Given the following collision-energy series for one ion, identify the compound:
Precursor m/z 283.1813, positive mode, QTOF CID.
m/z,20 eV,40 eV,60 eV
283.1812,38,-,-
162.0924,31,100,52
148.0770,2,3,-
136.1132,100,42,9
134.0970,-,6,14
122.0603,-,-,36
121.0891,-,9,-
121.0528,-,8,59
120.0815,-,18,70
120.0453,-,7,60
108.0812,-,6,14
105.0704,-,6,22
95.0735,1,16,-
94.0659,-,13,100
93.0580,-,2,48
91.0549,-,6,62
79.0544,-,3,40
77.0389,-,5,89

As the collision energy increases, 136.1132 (C9H14N+) gives way to 94.0659 (C6H8N+) as the dominant ion.
What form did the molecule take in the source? [M+H]+. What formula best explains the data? C18H22N2O. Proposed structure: Cc1ccc(NC(=O)c2cc(C)n(C3CC3)c2C)c(C)c1.
